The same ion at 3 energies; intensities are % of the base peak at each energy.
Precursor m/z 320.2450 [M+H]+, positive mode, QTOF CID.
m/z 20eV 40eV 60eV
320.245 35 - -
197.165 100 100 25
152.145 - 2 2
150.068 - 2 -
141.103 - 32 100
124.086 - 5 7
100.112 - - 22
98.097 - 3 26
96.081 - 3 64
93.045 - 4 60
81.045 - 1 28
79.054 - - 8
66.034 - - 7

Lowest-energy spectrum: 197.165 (C11H21N2O+) on top. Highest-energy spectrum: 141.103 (C7H13N2O+) on top.
Identify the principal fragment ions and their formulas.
197.165 C11H21N2O+, 141.103 C7H13N2O+, 100.112 C6H14N+, 98.097 C6H12N+, 96.081 C6H10N+, 93.045 C5H5N2+, 81.045 C4H5N2+
Chemical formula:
C17H29N5O
Candidate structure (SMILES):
CC(C)CN1CCCC(CNC(=O)N(C)Cc2cnccn2)C1
